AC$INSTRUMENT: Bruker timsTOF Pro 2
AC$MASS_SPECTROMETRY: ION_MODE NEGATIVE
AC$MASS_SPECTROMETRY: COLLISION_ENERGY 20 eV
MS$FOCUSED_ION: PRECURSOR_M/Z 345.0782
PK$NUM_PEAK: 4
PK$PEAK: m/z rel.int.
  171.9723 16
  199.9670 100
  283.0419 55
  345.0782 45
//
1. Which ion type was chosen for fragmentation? [M-H]-
2. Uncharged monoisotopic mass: 346.0851
3. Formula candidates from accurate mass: C15H20Cl2N2O3 (+1.1 ppm), C11H20F2N2O4S2 (+6.4 ppm), C8H14ClF3N8O2 (-7.4 ppm), C10H18Cl2F2N6O (-9.4 ppm); 107 CHNOPSFCl formulas within 10 ppm
4. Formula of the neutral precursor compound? C15H20Cl2N2O3
5. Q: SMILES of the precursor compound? O=C(NCc1ccc(Cl)c(Cl)c1)N1CCCC(OCCO)C1
6. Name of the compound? N-[(3,4-dichlorophenyl)methyl]-3-(2-hydroxyethoxy)piperidine-1-carboxamide
